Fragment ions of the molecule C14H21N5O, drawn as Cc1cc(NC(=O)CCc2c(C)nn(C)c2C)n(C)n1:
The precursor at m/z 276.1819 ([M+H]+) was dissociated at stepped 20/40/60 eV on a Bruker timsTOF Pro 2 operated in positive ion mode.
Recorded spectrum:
STRONG (>30%) | 112.087 123.092 276.182
MEDIUM (5-30%) | 95.061 97.064
WEAK (<5%) | 82.065 96.056 137.107 165.102
Ion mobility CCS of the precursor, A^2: 163.8
